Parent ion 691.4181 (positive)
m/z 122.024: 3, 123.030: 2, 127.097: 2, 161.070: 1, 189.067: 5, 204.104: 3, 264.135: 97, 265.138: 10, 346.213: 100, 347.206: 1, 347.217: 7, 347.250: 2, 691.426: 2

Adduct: [2M+H]+
Formula: C19H27N3O3
Smiles: CN1CCOC2CN(C(=O)c3ccnc(OC4CCCCC4)c3)CC21
Instrument: Bruker timsTOF Pro 2
Collision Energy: stepped 20/40/60 eV
Ccs: 282.4
